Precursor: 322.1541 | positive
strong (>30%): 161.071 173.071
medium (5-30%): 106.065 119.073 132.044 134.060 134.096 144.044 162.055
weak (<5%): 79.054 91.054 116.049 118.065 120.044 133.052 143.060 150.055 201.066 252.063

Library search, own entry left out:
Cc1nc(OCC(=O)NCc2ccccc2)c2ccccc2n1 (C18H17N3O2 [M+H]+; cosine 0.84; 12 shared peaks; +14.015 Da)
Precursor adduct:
[M+H]+
Candidate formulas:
C11H23N5O4S (-0.8 ppm), C19H19N3O2 (-2.8 ppm), C12H19N9S (-4.9 ppm); 18 CHNOPSFCl formulas within 5 ppm
Which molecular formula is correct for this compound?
C19H19N3O2
Which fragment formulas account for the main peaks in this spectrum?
173.071 C10H9N2O+, 162.055 C9H8NO2+, 161.071 C9H9N2O+, 144.044 C9H6NO+, 134.096 C9H12N+, 134.060 C8H8NO+, 119.073 C8H9N+, 106.065 C7H8N+
Notes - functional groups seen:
amide; benzene ring; pyrimidine
Tentative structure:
CCc1ccccc1NC(=O)COc1nc(C)nc2ccccc12
Instrument:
Orbitrap ID-X
Energy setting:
60% (normalized)
